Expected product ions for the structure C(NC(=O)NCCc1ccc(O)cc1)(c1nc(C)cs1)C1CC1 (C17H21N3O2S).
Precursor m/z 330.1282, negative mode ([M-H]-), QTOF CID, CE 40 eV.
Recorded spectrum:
large, over 30%: m/z 98.0075 [C4H4NS-] 106.0424 136.0774 [C8H10NO-]
medium, 5 to 30%: m/z 106.0457 106.0531 [C6H6N2-] 119.0505 [C8H7O-]
CCS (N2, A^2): 180.0
